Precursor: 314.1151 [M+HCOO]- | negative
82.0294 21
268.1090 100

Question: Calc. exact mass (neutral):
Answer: 269.1164
Question: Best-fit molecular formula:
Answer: C15H15N3O2
Question: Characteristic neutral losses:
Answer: CH2O2 (formic acid from the adduct) to 268.1090
Question: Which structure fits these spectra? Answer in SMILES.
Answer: Cc1ccc2[nH]c(C(=O)NCc3cc(C)on3)cc2c1
Question: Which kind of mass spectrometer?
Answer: Orbitrap ID-X
Question: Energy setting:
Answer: NCE 15
